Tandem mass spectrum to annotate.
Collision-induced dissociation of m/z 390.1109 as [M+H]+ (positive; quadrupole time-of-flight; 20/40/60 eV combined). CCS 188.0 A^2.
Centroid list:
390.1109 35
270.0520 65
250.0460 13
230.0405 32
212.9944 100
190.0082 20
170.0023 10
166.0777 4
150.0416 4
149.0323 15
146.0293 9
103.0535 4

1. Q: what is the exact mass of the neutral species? 389.1021
2. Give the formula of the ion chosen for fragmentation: C16H19F3N3O3S+
3. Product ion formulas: 270.0520 C8H11F3N3O2S+, 250.0460 C8H10F2N3O2S+, 212.9944 C5H4F3N2O2S+, 190.0082 C5H5FN3O2S+, 170.0023 C5H4N3O2S+, 149.0323 C5H4F3N2+, 103.0535 C8H7+
4. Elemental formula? C16H18F3N3O3S
5. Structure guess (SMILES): CC1CN(S(=O)(=O)c2cn(C)nc2C(F)(F)F)C(c2ccccc2)CO1
